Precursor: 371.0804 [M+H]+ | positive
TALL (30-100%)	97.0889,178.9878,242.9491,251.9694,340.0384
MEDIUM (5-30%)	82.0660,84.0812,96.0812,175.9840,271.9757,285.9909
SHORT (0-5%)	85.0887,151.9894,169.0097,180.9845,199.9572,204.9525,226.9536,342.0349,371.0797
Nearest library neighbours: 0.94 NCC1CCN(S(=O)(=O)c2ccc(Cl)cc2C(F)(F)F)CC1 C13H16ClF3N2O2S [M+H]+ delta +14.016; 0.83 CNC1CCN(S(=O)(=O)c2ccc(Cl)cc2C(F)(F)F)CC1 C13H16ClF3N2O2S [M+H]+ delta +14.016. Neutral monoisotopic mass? 370.0730. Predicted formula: C14H18ClF3N2O2S. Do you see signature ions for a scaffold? 84.0812 = tetrahydropyridinium (piperidine type). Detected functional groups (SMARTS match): secondary amine, sulfonamide, benzene ring, piperidine, trifluoromethyl, aryl chloride. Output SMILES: CNCC1CCN(S(=O)(=O)c2ccc(Cl)cc2C(F)(F)F)CC1. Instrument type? Bruker timsTOF Pro 2. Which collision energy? 40 eV. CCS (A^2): 175.0.
